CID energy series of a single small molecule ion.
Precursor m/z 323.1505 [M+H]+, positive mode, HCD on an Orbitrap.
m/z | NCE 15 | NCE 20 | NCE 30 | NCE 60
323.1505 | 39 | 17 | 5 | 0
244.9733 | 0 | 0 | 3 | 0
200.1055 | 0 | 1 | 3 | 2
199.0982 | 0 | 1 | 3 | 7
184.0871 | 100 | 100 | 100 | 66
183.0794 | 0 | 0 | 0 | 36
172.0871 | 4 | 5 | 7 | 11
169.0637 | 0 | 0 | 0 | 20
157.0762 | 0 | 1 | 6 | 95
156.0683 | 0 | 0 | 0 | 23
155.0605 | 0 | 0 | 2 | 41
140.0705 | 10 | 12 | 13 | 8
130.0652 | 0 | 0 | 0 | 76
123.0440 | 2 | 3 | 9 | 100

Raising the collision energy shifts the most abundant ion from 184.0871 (C11H10N3+) to 123.0440 (C7H7O2+).
{"fragments": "184.0871 C11H10N3+; 172.0871 C10H10N3+; 157.0762 C10H9N2+; 156.0683 C10H8N2+; 155.0605 C10H7N2+; 140.0705 C7H10NO2+; 130.0652 C9H8N+; 123.0440 C7H7O2+", "formula": "C18H18N4O2", "smiles": "N1(C(=O)c2cc(C)c(C)o2)CCc2[nH]cnc2C1c1cccnc1"}
